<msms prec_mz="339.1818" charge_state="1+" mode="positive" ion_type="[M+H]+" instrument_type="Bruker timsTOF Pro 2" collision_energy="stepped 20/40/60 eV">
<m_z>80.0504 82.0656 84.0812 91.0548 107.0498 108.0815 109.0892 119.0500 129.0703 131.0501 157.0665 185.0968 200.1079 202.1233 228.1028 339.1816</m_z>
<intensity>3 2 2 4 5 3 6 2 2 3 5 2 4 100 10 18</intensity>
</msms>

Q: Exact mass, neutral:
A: 338.1743
Q: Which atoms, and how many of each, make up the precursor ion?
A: C19H23N4O2+
Q: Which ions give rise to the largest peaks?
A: 228.1028 C14H14NO2+; 202.1233 C13H16NO+; 200.1079 C13H14NO+; 157.0665 C11H9O+; 109.0892 C7H11N+; 107.0498 C7H7O+; 91.0548 C7H7+
Q: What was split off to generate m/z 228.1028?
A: C5H9N3
Q: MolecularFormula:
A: C19H22N4O2
Q: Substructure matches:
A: urea, benzene ring, piperidine, pyrazole
Q: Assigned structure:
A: O=C(NCCc1cn[nH]c1)N1CCCC2(C=Cc3ccccc3O2)C1
